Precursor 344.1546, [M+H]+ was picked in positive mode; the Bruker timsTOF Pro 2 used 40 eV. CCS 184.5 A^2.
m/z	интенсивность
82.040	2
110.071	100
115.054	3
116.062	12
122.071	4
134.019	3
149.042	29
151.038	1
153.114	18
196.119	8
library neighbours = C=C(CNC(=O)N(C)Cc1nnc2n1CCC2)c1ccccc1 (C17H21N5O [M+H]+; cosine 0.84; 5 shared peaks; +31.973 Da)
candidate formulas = C12H25NO10 (-1.5 ppm), C17H21N5OS (+1.9 ppm), C14H19F2N5O3 (+5.0 ppm), C13H21N5O6 (-5.4 ppm); 48 CHNOPSFCl formulas within 10 ppm
formula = C17H21N5OS
fragments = 153.114 C7H13N4+, 149.042 C9H9S+, 110.071 C5H8N3+
rdbe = 10
smiles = CN(Cc1nnc2n1CCC2)C(=O)NC1CCSc2ccccc21
